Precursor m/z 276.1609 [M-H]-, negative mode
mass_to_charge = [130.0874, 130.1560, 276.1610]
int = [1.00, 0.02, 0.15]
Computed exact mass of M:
277.1678
Which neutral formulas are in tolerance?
C16H23NO3 (+1.4 ppm), C13H24FNO4 (-2.7 ppm), C9H20FN7O2 (+6.9 ppm); 8 CHNOPSFCl formulas within 10 ppm
Composition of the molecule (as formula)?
C16H23NO3
Interpreted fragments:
130.0874 C6H12NO2-
Report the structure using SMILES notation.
CCC(C)(CC(=O)O)NC(=O)Cc1cc(C)ccc1C
Which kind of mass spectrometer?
Bruker timsTOF Pro 2
Collision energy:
stepped 20/40/60 eV
Collision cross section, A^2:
170.3
